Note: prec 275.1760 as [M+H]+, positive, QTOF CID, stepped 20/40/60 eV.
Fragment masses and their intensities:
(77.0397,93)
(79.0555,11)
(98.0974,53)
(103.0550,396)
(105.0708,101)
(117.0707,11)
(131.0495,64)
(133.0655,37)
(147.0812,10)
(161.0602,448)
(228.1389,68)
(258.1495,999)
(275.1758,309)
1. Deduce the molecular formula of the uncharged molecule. C16H22N2O2
2. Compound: 1-[1-(3,4-dihydro-1H-2-benzopyran-5-carbonyl)piperidin-2-yl]methanamine
3. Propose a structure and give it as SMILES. NCC1CCCCN1C(=O)c1cccc2c1CCOC2
